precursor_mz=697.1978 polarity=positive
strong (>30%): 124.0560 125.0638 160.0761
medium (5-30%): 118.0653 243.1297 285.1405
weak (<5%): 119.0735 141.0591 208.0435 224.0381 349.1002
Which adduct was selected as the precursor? [2M+H]+
Neutral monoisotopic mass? 348.0944
Give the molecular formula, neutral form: C17H17FN2O3S
Index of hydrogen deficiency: 10
Candidate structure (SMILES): CC(=O)N1CCc2ccc(S(=O)(=O)Nc3ccc(F)cc3C)cc21
Which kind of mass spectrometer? Bruker timsTOF Pro 2
Which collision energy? 60 eV
CCS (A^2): 244.3
